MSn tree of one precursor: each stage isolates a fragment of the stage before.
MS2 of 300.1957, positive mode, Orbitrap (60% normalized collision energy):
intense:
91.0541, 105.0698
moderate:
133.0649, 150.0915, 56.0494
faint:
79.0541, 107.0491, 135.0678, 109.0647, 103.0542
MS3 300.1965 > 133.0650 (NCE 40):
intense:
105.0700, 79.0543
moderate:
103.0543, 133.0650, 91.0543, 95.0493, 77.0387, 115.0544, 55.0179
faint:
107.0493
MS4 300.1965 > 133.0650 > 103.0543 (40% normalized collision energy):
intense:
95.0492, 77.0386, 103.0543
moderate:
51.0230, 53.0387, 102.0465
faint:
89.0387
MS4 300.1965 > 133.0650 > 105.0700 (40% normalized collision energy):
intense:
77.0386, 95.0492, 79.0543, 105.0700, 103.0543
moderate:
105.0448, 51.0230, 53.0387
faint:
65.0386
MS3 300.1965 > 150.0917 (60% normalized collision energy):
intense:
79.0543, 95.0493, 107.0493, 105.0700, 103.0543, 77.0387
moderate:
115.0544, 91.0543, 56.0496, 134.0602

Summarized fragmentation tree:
C19H26NO2+ -(C10H17NO)-> C9H9O+ -(CH2O)-> C8H7+
C19H26NO2+ -(C10H17NO)-> C9H9O+ -(CO)-> C8H9+
C19H26NO2+ -(C10H14O)-> C9H12NO+
Adduct	[M+H]+
Formula	C19H25NO2
Class	Benzenoids > Benzene and substituted derivatives > Phenylpropanes
Smiles	CC(CCc1ccccc1)NC(C)C(O)c1ccc(O)cc1
Name	Lopac-N-153
